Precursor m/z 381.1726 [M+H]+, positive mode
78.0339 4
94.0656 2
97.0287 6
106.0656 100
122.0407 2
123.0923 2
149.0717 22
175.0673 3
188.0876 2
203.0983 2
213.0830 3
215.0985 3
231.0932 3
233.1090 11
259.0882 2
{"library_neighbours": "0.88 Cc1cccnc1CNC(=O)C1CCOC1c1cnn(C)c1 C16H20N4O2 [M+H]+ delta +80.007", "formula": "C21H21FN4O2", "smiles": "CC(NC(=O)C1CCOC1c1cnn(-c2ccccc2F)c1)c1ccccn1", "name": "(2S,3S)-2-[1-(2-fluorophenyl)-1H-pyrazol-4-yl]-N-[1-(pyridin-2-yl)ethyl]oxolane-3-carboxamide", "instrument": "Bruker timsTOF Pro 2", "collision_energy": "40 eV", "ccs": "178.1"}
